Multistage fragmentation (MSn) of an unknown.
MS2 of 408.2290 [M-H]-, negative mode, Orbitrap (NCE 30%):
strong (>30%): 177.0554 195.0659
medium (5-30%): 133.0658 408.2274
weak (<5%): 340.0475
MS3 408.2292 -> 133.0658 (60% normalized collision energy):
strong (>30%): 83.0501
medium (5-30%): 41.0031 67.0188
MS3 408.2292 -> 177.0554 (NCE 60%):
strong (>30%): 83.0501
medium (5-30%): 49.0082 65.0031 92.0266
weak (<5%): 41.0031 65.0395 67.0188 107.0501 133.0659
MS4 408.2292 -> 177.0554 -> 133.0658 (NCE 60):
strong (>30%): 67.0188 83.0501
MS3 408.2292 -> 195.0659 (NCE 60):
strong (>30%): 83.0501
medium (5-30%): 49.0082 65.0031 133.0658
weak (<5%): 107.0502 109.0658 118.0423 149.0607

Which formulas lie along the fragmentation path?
C24H30N3O3- -(C15H21N3O2)-> C9H9O-
C24H30N3O3- -(C14H21N3)-> C10H9O3- -(CO2)-> C9H9O-
formula	C24H31N3O3
class	Benzoic acids and derivatives
name	Onalespib
smiles	C(=O)(c1cc(C(C)C)c(O)cc1O)N1Cc2ccc(CN3CCN(C)CC3)cc2C1
